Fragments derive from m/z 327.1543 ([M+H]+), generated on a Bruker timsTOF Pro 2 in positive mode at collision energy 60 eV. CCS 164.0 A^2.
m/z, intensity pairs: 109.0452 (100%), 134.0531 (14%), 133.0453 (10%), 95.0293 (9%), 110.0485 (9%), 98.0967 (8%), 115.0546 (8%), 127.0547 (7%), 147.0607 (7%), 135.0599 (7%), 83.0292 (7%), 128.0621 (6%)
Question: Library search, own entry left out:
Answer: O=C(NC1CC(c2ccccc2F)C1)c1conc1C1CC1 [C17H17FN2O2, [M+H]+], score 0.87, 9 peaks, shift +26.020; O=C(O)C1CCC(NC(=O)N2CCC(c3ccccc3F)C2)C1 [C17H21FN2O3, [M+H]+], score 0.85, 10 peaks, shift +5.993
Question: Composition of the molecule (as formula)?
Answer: C16H23FN2O2S
Question: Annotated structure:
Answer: N1(S(=O)(=O)N2CCCCCC2)CCCC1c1ccc(F)cc1
